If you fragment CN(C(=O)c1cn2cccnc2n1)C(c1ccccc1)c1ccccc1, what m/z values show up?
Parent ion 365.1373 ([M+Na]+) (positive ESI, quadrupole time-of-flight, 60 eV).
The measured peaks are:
115.0540 3
141.0297 21
141.0710 3
142.0752 2
151.0521 5
151.0560 3
152.0623 100
165.0708 100 C13H9+
167.0856 59 C13H11+
